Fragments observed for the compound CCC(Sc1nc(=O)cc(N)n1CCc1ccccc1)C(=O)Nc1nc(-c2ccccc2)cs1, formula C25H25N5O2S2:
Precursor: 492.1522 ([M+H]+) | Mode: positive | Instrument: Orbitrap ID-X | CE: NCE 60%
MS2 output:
| m/z | rel. int. | ion |
|---|---|---|
| 79.054 | 4 | C6H7+ |
| 103.054 | 3 | C8H7+ |
| 105.070 | 100 | C8H9+ |
| 145.043 | 2 |  |
| 184.054 | 8 | C7H10N3OS+ |
| 249.106 | 6 |  |
